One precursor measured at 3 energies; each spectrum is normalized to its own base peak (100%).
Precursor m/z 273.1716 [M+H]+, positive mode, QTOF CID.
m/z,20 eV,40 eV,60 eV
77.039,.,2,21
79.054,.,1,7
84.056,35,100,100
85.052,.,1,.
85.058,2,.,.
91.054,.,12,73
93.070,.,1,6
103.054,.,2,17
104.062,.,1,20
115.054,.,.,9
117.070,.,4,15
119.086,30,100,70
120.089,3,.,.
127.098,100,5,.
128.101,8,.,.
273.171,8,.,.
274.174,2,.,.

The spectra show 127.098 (C5H11N4+) as the strongest signal at low energy, with 84.056 (C3H6N3+) taking its place at high energy.
MolecularFormula:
C15H20N4O
Can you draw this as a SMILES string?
Cc1ccc(C)c(CC(=O)N(C)Cc2ncnn2C)c1
